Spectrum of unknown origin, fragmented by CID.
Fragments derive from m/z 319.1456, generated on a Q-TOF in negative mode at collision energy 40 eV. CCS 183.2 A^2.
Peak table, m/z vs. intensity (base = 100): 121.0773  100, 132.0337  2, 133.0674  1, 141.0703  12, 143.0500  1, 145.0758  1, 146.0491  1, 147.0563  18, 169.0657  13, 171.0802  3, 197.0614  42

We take [M-H]-, so the intact neutral weighs 319.1456 + 1.0073 = 320.1529 Da.
Taking C20H20N2O2 from the 34 candidates at 10 ppm (+1.2 ppm error, RDBE 12).
Sub-formulas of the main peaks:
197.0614 C13H9O2-, loss of C7H10N2
169.0657 C12H9O-, loss of C8H10N2O
147.0563 C8H7N2O-, loss of C12H12O
141.0703 C11H9-, loss of C9H10N2O2
121.0773 C7H9N2-, loss of C13H10O2
The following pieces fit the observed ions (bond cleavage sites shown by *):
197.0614 *C(=O)Cc1coc2cc3c(cc12)CCC3
169.0657 *Cc1coc2cc3c(cc12)CCC3
147.0563 *C(=O)Nc1c(C)ccnc1C
121.0773 *Nc1c(C)ccnc1C
We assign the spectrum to N-(2,4-dimethylpyridin-3-yl)-2-{5H,6H,7H-indeno[5,6-b]furan-3-yl}acetamide, formula C20H20N2O2, SMILES Cc1ccnc(C)c1NC(=O)Cc1coc2cc3c(cc12)CCC3.
